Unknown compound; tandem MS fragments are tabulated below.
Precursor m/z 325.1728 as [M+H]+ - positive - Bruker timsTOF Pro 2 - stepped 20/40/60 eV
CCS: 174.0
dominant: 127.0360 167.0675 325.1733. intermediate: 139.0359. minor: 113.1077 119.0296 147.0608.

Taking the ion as [M+H]+, the neutral mass is 325.1728 - 1.0073 = 324.1655 Da.
Filtering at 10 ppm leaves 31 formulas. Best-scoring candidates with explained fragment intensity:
C12H28N4O2S2 +0.5 ppm, 93%
C17H22F2N2O2 +1.8 ppm, 100%
C12H20F4N6 -9.4 ppm, 64%
The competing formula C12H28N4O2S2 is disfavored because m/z 147.0608, explained by C17H22F2N2O2 as C10H8F+, is not a subformula ion of it.
C17H22F2N2O2 was retained as the molecular formula: +1.8 ppm, RDBE 7, best fragment agreement.
Interpreting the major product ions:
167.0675 C10H9F2+, loss of C7H14N2O2
139.0359 C8H5F2+, loss of C9H18N2O2
127.0360 C7H5F2+, loss of C10H18N2O2
113.1077 C6H13N2+, loss of C11H10F2O2
Bond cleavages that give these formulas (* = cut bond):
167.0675 *C1(c2c(F)cccc2F)CCC1
113.1077 *CCN1CCN(*)CC1
The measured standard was 2-{4-[1-(2,6-difluorophenyl)cyclobutanecarbonyl]piperazin-1-yl}ethan-1-ol (C17H22F2N2O2), SMILES O=C(N1CCN(CCO)CC1)C1(c2c(F)cccc2F)CCC1.
